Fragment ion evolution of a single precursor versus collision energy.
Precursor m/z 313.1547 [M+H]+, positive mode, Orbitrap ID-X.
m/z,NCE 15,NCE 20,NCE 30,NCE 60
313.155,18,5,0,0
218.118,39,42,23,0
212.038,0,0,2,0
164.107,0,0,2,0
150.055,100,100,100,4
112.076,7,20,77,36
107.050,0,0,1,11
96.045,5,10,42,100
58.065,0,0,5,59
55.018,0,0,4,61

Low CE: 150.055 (C8H8NO2+) most intense. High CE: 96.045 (C5H6NO+) most intense.
Major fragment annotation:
218.118 C13H16NO2+; 150.055 C8H8NO2+; 112.076 C6H10NO+; 107.050 C7H7O+; 96.045 C5H6NO+; 58.065 C3H8N+; 55.018 C3H3O+
MolecularFormula:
C18H20N2O3
Can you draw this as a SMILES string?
c1cccc2c1CN(C(=O)CCn1ccccc1=O)CC(C)O2
